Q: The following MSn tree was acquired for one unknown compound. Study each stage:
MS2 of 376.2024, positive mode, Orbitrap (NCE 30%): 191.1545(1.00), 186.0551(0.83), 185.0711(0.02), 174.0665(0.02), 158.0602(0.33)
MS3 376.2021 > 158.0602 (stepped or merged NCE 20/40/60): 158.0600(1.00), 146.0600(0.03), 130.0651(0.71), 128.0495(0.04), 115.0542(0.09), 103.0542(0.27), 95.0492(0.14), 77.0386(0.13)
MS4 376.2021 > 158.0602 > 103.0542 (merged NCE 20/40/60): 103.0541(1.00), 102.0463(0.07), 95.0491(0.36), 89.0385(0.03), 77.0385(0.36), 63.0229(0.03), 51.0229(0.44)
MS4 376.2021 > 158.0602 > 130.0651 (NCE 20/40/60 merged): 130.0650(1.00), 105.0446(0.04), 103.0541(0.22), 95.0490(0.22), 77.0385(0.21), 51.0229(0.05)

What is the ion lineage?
C23H26N3O2+ -(C13H18N2O)-> C10H8NO+ -(C2HNO)-> C8H7+
C23H26N3O2+ -(C13H18N2O)-> C10H8NO+ -(CO)-> C9H8N+
Question: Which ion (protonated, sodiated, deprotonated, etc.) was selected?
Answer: [M+H]+
Question: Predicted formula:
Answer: C23H25N3O2
Question: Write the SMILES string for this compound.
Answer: O=C(Cc1cc2ccccc2[nH]c1=O)N1CCN(CCc2ccccc2)CC1
